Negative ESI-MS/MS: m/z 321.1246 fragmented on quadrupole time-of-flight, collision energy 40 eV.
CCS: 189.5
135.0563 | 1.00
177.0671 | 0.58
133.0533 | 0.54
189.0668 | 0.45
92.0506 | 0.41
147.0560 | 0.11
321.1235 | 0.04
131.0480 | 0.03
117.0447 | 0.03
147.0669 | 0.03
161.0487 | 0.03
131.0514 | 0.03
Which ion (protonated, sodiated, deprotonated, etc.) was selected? [M-H]-. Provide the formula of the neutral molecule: C19H18N2O3. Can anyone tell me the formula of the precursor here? C19H17N2O3-. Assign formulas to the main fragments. 189.0668 C10H9N2O2-; 177.0671 C9H9N2O2-; 135.0563 C7H7N2O-; 133.0533 C8H7NO-; 92.0506 C6H6N-. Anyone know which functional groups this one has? amide, benzene ring, furan. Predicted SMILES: CC(=O)Nc1ccc(C(=O)NCCc2cc3ccccc3o2)cc1.
